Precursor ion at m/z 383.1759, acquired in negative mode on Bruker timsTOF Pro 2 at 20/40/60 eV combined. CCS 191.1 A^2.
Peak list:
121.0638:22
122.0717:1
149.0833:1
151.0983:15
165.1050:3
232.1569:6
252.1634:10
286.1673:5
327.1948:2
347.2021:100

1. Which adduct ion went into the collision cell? [M+Cl]-
2. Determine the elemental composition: C17H25FN6O
3. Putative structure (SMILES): Cc1cc(CN2CC(F)CC2CN(C)Cc2nc(C3CC3)n[nH]2)on1
